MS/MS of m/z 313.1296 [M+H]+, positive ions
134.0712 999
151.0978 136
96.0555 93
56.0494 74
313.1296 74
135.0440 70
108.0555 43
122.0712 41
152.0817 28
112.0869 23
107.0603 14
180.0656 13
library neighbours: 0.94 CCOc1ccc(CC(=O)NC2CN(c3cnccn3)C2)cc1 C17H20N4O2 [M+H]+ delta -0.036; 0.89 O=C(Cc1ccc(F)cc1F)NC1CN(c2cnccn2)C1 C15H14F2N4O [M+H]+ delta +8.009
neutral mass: 312.1222
candidate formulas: C15H24Cl2F2 (0.0 ppm), C16H16N4O3 (+0.3 ppm), C13H20ClF3N2O (+2.2 ppm), C10H22Cl2N6O (-2.9 ppm); 21 CHNOPSFCl formulas within 5 ppm
formula: C16H16N4O3
diagnostic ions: 135.0440 = methylenedioxybenzyl or methoxybenzoyl
smiles: c1cncnc1NC1CN(C(=O)Cc2ccc3c(c2)OCO3)C1
instrument: Orbitrap ID-X
collision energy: NCE 30%
